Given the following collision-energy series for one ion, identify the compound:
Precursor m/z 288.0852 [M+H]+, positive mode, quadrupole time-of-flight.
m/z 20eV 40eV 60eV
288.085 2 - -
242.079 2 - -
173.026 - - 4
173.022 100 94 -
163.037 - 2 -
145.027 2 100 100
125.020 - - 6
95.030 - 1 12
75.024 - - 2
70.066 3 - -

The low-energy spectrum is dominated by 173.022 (C8H4F3O+), the high-energy spectrum by 145.027 (C7H4F3+).
What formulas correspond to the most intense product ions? 173.022 C8H4F3O+, 145.027 C7H4F3+. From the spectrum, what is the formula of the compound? C13H12F3NO3. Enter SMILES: C=CCN(CC(=O)O)C(=O)c1cccc(C(F)(F)F)c1.
